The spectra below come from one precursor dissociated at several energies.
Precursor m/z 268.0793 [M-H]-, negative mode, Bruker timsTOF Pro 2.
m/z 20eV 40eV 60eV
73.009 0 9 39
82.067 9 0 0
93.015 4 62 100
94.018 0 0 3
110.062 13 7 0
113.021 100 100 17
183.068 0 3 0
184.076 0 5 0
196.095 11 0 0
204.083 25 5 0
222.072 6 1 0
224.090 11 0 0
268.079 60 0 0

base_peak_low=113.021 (C6H3F2-); base_peak_high=93.015 (C6H2F-)
formula: C13H13F2NO3
smiles: O=C(O)C1CCCCN1C(=O)c1cc(F)cc(F)c1
